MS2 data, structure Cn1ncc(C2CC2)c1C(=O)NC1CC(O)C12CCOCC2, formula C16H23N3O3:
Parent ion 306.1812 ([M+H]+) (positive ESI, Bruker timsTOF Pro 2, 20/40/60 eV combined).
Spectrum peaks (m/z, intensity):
ion 306.182: 100 [C16H24N3O3+],
ion 288.171: 3 [C16H22N3O2+],
ion 192.114: 13 [C10H14N3O+],
ion 166.098: 12 [C8H12N3O+],
ion 151.087: 17 [C8H11N2O+],
ion 149.072: 59 [C8H9N2O+],
ion 123.092: 35 [C7H11N2+],
ion 123.056: 3 [C6H7N2O+],
ion 121.077: 48 [C7H9N2+],
ion 106.053: 3 [C6H6N2+],
ion 105.046: 5 [C6H5N2+],
ion 95.062: 10 [C5H7N2+],
ion 94.066: 9 [C6H8N+],
ion 93.059: 3 [C6H7N+],
ion 93.046: 2 [C5H5N2+],
ion 80.051: 7 [C5H6N+],
ion 77.040: 3 [C6H5+]
Collision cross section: 176.8
